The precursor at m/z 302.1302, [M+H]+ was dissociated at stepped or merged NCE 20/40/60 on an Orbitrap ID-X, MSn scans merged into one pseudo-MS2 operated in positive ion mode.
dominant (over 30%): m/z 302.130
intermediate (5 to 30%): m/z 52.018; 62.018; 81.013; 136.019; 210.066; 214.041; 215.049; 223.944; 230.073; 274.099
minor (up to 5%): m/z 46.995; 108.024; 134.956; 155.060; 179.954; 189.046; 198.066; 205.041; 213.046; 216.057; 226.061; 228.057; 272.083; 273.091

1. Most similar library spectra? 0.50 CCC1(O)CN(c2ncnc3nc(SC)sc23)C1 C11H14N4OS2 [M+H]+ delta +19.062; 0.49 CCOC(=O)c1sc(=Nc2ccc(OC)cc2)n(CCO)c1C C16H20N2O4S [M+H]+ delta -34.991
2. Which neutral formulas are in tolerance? C8H18ClF2N7O (-0.1 ppm), C16H16FN3O2 (+0.9 ppm), C8H20FN5O4S (+3.1 ppm), C19H15N3O (+4.7 ppm); 17 CHNOPSFCl formulas within 5 ppm
3. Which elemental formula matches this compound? C16H16FN3O2
4. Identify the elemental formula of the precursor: C16H17FN3O2+
5. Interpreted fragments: 274.099 C14H13FN3O2+; 230.073 C12H9FN3O+; 214.041 C11H5FN3O+; 210.066 C12H8N3O+; 52.018 C3H2N+
6. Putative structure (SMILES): CCn1cc(C#N)c(=O)c2cc(F)c(N3CCOCC3)cc21
